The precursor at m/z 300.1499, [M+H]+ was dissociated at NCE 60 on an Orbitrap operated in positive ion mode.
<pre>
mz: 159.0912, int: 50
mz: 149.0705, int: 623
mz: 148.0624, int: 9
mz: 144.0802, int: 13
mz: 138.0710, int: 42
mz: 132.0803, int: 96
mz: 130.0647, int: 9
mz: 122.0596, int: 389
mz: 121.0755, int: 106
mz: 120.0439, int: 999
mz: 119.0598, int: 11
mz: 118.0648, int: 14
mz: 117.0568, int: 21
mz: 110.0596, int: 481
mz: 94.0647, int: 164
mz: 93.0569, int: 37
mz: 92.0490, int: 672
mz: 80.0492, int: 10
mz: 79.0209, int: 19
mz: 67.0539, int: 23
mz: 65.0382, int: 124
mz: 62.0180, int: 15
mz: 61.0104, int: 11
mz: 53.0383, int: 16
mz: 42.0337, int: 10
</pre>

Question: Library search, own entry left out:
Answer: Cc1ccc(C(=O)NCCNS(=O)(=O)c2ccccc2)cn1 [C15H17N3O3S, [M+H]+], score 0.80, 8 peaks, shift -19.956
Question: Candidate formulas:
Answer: C7H16F3N9O (-1.2 ppm), C17H18FN3O (-2.6 ppm), C12H21N5O2S (+3.4 ppm), C11H23ClFN3O3 (+4.8 ppm); 14 CHNOPSFCl formulas within 5 ppm
Question: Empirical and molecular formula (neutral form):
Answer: C17H18FN3O
Question: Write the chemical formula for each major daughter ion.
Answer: 149.0705 C8H9N2O+, 122.0596 C7H8NO+, 121.0755 C7H9N2+, 120.0439 C7H6NO+, 110.0596 C6H8NO+, 94.0647 C6H8N+, 92.0490 C6H6N+, 65.0382 C5H5+
Question: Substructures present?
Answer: amide; pyridine; piperidine
Question: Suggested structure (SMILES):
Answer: Cc1ccc(C(=O)N2CCC(F)(c3cccnc3)CC2)cn1
